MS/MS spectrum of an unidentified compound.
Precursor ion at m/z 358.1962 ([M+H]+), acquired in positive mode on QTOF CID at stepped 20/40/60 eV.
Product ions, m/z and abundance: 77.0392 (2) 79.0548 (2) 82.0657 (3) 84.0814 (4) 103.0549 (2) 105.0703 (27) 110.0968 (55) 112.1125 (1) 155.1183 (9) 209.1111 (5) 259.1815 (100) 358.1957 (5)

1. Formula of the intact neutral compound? C20H27N3OS
2. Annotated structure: c1ccccc1C(C)NC(=O)C(C)N1CCCCC1c1nc(C)cs1
3. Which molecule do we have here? 2-[2-(4-methyl-1,3-thiazol-2-yl)piperidin-1-yl]-N-(1-phenylethyl)propanamide
